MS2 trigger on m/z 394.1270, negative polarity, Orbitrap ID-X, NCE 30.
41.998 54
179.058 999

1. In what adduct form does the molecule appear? [M-H]-
2. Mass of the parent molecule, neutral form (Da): 395.1342
3. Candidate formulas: C13H28F2NO6PS (-0.1 ppm), C18H17N7O4 (+0.2 ppm), C10H22Cl2F3N9 (+3.9 ppm); 66 CHNOPSFCl formulas within 5 ppm
4. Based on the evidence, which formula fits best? C18H17N7O4
5. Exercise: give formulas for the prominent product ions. 179.058 C7H7N4O2-, 41.998 CNO-
6. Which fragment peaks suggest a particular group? 41.998 = cyanate
7. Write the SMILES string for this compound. Cn1ccnc1C1(CNC(=O)c2ccc(-n3cc[nH]c3=O)cc2)NC(=O)NC1=O
